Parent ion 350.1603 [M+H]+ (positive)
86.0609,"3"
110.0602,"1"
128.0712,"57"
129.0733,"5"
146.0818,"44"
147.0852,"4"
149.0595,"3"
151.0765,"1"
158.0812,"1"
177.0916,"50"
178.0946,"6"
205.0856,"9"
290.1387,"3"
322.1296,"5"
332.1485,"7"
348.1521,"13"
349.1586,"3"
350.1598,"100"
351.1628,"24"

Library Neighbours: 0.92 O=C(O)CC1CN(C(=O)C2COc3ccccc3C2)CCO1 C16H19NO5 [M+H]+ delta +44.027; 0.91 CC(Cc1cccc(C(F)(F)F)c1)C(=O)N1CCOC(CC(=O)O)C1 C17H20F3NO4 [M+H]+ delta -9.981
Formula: C18H23NO6
Precursor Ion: C18H24NO6+
Groups: carboxylic acid, amide, benzene ring, morpholine
Smiles: C1(CC(=O)O)CN(C(=O)C2COc3c(cccc3OCC)C2)CCO1
Instrument: Bruker timsTOF Pro 2
Collision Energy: 20 eV
Ccs: 184.3
